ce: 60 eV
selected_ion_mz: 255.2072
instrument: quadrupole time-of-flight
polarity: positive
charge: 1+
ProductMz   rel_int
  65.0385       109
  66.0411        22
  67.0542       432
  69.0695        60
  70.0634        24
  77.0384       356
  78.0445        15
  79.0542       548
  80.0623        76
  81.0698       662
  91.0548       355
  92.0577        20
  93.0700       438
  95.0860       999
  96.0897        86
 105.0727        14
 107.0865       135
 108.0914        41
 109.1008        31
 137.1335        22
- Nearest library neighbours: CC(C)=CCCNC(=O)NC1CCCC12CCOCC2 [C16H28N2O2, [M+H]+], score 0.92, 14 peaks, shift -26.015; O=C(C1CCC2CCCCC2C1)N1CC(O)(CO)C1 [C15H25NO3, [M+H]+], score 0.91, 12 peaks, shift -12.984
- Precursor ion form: [M+H]+
- Molecule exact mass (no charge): 254.1994
- Possible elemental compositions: C14H26N2O2 (+1.9 ppm), C7H23FN8O (+8.0 ppm)
- Top-ranked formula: C14H26N2O2
- Elemental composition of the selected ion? C14H27N2O2+
- Peak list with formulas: 95.0860 C7H11+; 81.0698 C6H9+; 79.0542 C6H7+
- Groups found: alcohol, urea
- So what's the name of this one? 3-cyclopropyl-1-[1-(hydroxymethyl)-3,3,5-trimethylcyclohexyl]urea
- Proposed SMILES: CC1CC(C)(C)CC(CO)(NC(=O)NC2CC2)C1
